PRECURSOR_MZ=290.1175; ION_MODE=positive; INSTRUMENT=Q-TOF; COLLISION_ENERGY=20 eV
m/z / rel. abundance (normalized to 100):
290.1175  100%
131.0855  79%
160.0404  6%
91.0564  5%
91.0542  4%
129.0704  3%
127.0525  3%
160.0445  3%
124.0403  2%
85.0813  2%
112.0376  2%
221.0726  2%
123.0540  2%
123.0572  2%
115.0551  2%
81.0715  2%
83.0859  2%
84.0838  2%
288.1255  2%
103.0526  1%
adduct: [M+Na]+
neutral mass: 267.1293
precursor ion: C14H21NNaO2S+
fragments: 160.0404 C4H11NNaO2S+, 131.0855 C10H11+, 91.0542 C7H7+
diagnostic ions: 91.0542 = benzyl/tropylium
formula: C14H21NO2S
rdbe: 5
groups: sulfonamide, benzene ring
smiles: CCCCS(=O)(=O)NC(c1ccccc1)C1CC1
